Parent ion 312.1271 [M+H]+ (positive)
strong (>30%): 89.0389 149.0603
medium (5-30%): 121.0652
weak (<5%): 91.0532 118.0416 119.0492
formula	C15H21NO4S
groups	amide; sulfone; methoxy; benzene ring
smiles	COCc1ccc(C(=O)N2CCS(=O)(=O)CCC2C)cc1
instrument	Bruker timsTOF Pro 2
collision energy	40 eV
ccs	172.5
